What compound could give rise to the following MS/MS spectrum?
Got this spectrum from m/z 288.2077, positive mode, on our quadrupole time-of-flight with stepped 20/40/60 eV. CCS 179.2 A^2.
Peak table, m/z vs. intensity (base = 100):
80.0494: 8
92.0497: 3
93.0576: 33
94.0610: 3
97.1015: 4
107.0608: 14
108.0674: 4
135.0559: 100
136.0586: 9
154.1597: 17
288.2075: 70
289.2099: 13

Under [M+H]+, neutral M equals 288.2077 - 1.0073 = 287.2004 Da.
10 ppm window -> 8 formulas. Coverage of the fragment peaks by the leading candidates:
C14H26FN3O2 -1.7 ppm, 30%
C17H25N3O +2.3 ppm, 86%
C10H22FN9 +7.7 ppm, 38%
Scoring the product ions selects C17H25N3O (mass error +2.3 ppm, RDBE 7).
Top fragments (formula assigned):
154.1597 C10H20N+, loss of C7H6N2O
135.0559 C7H7N2O+, loss of C10H19N
107.0608 C6H7N2+, loss of C11H19NO
97.1015 C7H13+, loss of C10H13N3O
93.0576 C6H7N+, loss of C11H19N2O
80.0494 C5H6N+, loss of C12H20N2O
Substructures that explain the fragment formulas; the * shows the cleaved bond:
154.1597 *N(CC=C)CC1CCCCC1
135.0559 *C(=O)NCc1ccncc1
107.0608 *NCc1ccncc1
97.1015 *CC1CCCCC1
Identified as C=CCN(CC1CCCCC1)C(=O)NCc1ccncc1 (molecular formula C17H25N3O).
